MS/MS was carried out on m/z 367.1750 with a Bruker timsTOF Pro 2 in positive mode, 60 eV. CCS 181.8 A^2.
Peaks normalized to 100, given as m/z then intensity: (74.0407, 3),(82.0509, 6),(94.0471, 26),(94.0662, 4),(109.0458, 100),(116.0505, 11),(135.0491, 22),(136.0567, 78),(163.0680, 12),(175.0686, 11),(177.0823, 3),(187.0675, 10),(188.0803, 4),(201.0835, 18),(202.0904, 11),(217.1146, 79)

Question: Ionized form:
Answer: [M+H]+
Question: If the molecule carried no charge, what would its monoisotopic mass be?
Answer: 366.1667
Question: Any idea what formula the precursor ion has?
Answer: C18H22F3N4O+
Question: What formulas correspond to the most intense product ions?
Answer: 175.0686 C7H9F2N2O+; 163.0680 C6H9F2N2O+; 136.0567 C5H8F2NO+; 116.0505 C5H7FNO+; 94.0471 C3H6F2N+
Question: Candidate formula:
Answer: C18H21F3N4O
Question: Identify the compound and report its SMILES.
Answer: CC1(C)CN(CC(=O)NCC(F)F)C1c1nccn1-c1ccc(F)cc1
